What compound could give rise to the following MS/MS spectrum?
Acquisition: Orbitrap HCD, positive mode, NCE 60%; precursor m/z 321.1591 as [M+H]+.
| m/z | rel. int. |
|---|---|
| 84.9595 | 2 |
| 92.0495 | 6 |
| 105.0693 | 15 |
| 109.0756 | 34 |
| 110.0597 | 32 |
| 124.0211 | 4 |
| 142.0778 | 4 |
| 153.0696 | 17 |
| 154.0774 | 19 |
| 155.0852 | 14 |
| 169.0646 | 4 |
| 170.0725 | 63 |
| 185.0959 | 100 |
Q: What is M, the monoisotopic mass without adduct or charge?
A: 320.1525
Q: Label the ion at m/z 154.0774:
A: C12H10+
Q: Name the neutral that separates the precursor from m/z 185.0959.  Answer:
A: C7H8N2O
Q: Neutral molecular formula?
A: C20H20N2O2
Q: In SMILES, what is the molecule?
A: COc1ccc2cc(C(C)C(=O)NCc3ccccn3)ccc2c1
